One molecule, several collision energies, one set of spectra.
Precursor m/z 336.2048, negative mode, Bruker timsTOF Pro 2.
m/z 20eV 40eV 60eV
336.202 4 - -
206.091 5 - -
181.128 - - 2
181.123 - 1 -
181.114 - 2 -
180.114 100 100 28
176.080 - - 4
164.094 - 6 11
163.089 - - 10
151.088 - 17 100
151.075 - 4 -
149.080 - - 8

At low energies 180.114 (C9H14N3O-) dominates the spectrum; 151.088 (C8H11N2O-) does so at high energies.
Which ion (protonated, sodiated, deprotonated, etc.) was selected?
[M-H]-
Which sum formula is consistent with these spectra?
C16H27N5O3
SMILES:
CCc1n[nH]c(=O)c(CNC(=O)NCCN2CCOCC2)c1CC
Molecule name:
3-[(5,6-diethyl-3-oxo-2,3-dihydropyridazin-4-yl)methyl]-1-[2-(morpholin-4-yl)ethyl]urea
